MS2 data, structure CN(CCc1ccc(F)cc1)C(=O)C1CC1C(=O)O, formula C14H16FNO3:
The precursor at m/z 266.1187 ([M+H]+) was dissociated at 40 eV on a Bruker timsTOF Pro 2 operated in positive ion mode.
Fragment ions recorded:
**+++ (over 30%)** 103.055	123.061 [C8H8F+]
**++ (5 to 30%)** 77.039 [C6H5+]
**+ (up to 5%)** 113.024 [C5H5O3+]
CCS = 155.0
